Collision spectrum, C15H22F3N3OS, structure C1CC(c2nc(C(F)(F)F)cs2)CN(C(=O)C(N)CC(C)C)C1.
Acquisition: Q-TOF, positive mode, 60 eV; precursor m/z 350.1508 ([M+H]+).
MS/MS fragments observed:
(208.041 100);(165.994 54);(188.035 24);(86.097 4);(180.010 3)
